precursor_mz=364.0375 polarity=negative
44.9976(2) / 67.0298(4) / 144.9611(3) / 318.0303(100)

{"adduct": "[M+HCOO]-", "neutral_mass": "319.0392", "formula": "C14H11Cl2N5", "fragments": "318.0303 C14H10Cl2N5-, 144.9611 C6H3Cl2-, 67.0298 C3H3N2-", "groups": "benzene ring; imidazole; pyrimidine; aryl chloride", "smiles": "Clc1ccc(CNc2cc(-n3ccnc3)ncn2)c(Cl)c1", "name": "N-[(2,4-dichlorophenyl)methyl]-6-(1H-imidazol-1-yl)pyrimidin-4-amine", "instrument": "Orbitrap ID-X, MSn scans merged into one pseudo-MS2", "collision_energy": "NCE 15/20/40/60 merged"}
